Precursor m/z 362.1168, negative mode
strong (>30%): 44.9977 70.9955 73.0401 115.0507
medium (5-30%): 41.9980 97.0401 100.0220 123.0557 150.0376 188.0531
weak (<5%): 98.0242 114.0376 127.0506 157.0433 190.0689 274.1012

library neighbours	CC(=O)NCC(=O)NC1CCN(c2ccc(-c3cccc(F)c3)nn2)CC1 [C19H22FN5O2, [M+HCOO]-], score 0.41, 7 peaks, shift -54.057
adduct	[M+HCOO]-
neutral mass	317.1198
formula	C16H19N3O2S
fragments	188.0531 C11H10NS-; 115.0507 C4H7N2O2-; 100.0220 C4H6NS-; 73.0401 C2H5N2O-; 41.9980 CNO-
diagnostic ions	41.9980 = cyanate
smiles	CC(=O)NCC(=O)NCc1sc(-c2ccccc2C)nc1C
instrument	Orbitrap ID-X
collision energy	NCE 60
